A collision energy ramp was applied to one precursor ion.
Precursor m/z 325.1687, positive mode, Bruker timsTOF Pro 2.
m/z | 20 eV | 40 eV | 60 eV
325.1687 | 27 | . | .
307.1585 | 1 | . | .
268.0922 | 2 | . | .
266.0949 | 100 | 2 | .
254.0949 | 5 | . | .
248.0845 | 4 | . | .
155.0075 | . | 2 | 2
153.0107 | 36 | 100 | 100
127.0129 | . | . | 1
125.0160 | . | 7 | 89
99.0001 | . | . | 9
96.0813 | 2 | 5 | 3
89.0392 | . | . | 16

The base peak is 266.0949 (C14H17ClNO2+) when the collision energy is low and 153.0107 (C8H6ClO+) when it is high.
Adduct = [M+H]+
Fragments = 266.0949 C14H17ClNO2+; 153.0107 C8H6ClO+; 125.0160 C7H6Cl+; 89.0392 C7H5+
Formula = C17H25ClN2O2
Smiles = Cc1ccc(C(=O)N2CCC(CO)(NC(C)C)CC2)c(Cl)c1
